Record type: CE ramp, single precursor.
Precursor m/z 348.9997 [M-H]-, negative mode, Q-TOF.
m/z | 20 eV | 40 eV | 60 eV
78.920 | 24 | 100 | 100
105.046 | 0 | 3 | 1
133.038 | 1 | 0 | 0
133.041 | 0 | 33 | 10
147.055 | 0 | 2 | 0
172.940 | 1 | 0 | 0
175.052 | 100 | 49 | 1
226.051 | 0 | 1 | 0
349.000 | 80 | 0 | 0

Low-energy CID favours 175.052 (C9H7N2O2-), whereas high-energy CID favours 78.920 (Br-).
Which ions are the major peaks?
175.052 C9H7N2O2-; 133.041 C7H5N2O-; 78.920 Br-
Formula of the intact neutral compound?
C15H12BrFN2O2
Structure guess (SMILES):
CC(=O)Nc1ccc(NC(=O)c2ccc(F)cc2Br)cc1
